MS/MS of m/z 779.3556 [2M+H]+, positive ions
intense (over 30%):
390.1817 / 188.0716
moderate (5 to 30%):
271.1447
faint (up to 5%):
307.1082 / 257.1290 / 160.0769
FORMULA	C23H23N3O3
PRECURSOR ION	C46H47N6O6+
SMILES	O=C1CCCN1c1cccc(C(=O)N2CCCCC2c2nc3ccccc3o2)c1
INSTRUMENT	Bruker timsTOF Pro 2
COLLISION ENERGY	20/40/60 eV combined
CCS	274.5
